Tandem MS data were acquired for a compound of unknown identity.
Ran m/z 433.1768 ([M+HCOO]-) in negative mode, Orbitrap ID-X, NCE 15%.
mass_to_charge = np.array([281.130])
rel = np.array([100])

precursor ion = C25H25N2O5-
fragments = 281.130 C17H17N2O2-
formula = C24H24N2O3
smiles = CN(Cc1ccc(O)cc1)C(=O)CC(NC(=O)c1ccccc1)c1ccccc1
name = N-[(4-hydroxyphenyl)methyl]-N-methyl-3-phenyl-3-(phenylformamido)propanamide
